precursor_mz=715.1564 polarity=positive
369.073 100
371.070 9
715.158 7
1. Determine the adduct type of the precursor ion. [2M+Na]+
2. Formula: C16H15ClN4O3
3. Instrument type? Bruker timsTOF Pro 2
4. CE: 20 eV
5. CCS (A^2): 274.1
